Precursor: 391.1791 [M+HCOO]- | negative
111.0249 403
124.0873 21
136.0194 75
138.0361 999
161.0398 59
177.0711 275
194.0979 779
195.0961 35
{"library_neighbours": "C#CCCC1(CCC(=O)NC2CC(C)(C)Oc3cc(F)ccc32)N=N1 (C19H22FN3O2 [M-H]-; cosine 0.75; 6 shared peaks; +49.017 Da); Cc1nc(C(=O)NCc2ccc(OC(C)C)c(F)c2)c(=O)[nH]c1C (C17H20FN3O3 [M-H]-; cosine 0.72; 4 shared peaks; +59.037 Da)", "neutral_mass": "346.1805", "candidate_formulas": "C18H23FN4O2 (+1.1 ppm), C12H29Cl2FN6 (-1.7 ppm), C14H29ClF2N2O3 (-7.5 ppm); 42 CHNOPSFCl formulas within 10 ppm", "formula": "C18H23FN4O2", "fragments": "138.0361 C7H5FNO-, 111.0249 C6H4FO-", "smiles": "Cc1nn(C)c(C)c1NC(=O)NC1CC(C)(C)Oc2cc(F)ccc21", "instrument": "Bruker timsTOF Pro 2", "collision_energy": "40 eV", "ccs": "213.0"}
